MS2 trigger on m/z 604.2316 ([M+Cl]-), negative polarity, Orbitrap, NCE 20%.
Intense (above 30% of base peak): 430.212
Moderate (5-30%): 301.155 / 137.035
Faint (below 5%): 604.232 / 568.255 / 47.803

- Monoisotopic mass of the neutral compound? 569.2638
- Best-fit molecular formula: C32H35N5O5
- Peak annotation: 568.255 C32H34N5O5-; 301.155 C17H21N2O3-; 137.035 C6H5N2O2-
- Anyone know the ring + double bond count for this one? 18
- Please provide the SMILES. COc1ccc(C2(CNC(=O)C(Cc3c[nH]c4ccccc34)NC(=O)Nc3ccc([N+](=O)[O-])cc3)CCCCC2)cc1
- Name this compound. ML-18
